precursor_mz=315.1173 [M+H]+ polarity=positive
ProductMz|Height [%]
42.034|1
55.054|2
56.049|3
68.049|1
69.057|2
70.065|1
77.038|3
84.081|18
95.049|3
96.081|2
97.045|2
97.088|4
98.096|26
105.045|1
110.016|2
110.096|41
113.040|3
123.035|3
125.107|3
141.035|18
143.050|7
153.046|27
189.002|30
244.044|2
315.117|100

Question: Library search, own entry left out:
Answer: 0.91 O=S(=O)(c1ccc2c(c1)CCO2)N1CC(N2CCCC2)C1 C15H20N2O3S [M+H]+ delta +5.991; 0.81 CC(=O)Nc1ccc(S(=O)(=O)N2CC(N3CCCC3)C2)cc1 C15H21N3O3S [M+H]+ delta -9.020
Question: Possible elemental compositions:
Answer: C14H19FN2O3S (-0.1 ppm), C12H21F3N2S2 (+0.6 ppm), C25H14 (+1.5 ppm), C17H15F5 (+2.0 ppm), C15H12F2N6 (+2.8 ppm); 25 CHNOPSFCl formulas within 5 ppm
Question: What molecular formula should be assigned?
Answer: C14H19FN2O3S
Question: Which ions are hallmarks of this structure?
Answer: 77.038 = phenyl
Question: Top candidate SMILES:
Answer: C1CCCN1C1CN(S(=O)(=O)c2ccc(OC)c(F)c2)C1
Question: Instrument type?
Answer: Orbitrap ID-X
Question: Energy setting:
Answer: stepped or merged NCE 20/30/45/60
